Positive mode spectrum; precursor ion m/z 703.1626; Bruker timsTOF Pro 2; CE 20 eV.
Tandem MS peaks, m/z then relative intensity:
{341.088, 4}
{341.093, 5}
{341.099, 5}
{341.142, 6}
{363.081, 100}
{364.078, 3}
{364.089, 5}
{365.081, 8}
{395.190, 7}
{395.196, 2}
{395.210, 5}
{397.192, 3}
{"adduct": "[2M+Na]+", "formula": "C18H16N2O3S"}
